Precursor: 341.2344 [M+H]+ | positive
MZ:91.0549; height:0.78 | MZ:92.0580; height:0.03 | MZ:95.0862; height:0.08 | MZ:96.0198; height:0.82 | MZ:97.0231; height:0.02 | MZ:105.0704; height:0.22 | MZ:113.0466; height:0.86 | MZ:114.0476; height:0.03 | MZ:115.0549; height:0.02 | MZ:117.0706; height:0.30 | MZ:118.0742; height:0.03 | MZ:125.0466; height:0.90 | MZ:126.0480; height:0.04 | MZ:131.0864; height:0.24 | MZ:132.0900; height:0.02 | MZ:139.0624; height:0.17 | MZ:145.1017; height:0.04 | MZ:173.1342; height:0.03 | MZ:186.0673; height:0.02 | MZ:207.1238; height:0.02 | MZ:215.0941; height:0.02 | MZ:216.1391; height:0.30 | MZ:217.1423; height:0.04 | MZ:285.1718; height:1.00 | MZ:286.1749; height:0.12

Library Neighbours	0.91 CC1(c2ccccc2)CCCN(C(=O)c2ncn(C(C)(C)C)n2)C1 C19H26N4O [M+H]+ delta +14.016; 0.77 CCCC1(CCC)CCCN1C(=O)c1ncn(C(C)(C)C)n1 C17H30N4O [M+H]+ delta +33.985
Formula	C20H28N4O
Diagnostic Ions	91.0549 = benzyl/tropylium
Groups	amide, benzene ring, piperidine
Smiles	CC1(C)CCN(C(=O)c2ncn(C(C)(C)C)n2)CC1c1ccccc1
Name	1-(1-tert-butyl-1H-1,2,4-triazole-3-carbonyl)-4,4-dimethyl-3-phenylpiperidine
Instrument	Bruker timsTOF Pro 2
Collision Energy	40 eV
Ccs	182.3
